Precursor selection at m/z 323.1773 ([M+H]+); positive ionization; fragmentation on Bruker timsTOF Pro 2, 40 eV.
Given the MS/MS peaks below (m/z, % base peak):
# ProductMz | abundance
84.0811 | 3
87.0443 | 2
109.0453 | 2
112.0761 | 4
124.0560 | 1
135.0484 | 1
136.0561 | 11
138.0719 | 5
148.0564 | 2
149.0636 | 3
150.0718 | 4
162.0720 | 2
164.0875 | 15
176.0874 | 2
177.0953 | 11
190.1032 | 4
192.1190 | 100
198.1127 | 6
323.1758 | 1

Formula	C17H23FN2O3
Groups	amide; aniline nitrogen; benzene ring; piperidine; aryl fluoride
Smiles	C1CCN(c2ccc(F)cc2C)CC1NC(=O)C1COCCO1
Name	N-[1-(4-fluoro-2-methylphenyl)piperidin-3-yl]-1,4-dioxane-2-carboxamide
